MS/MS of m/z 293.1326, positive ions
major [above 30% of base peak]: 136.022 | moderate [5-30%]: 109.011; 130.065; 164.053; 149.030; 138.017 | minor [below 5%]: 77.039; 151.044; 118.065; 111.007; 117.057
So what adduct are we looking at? [M+H]+
Give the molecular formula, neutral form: C15H20N2O2S
Which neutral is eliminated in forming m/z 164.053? C6H11NO2
Is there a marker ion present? 77.039 = phenyl
Identify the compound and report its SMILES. CC1CN(C(=O)CN2CCSc3ccccc32)CCO1
Instrument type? Bruker timsTOF Pro 2
CE: 60 eV
CCS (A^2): 169.6
